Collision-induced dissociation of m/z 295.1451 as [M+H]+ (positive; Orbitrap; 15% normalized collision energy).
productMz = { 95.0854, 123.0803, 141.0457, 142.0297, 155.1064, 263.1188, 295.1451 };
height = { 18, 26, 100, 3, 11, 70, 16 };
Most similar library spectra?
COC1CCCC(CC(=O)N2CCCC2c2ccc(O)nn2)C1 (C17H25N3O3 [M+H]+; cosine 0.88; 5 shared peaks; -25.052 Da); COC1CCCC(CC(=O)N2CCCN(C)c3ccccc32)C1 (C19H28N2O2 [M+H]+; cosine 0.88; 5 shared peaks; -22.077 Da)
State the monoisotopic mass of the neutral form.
294.1380
Formula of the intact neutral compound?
C15H19FN2O3
Elemental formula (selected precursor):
C15H20FN2O3+
Losses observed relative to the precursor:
CH4O (methanol) to 263.1188
Best-matching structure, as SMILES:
COC(=O)C1CCCCC1(C)NC(=O)c1ccc(F)cn1
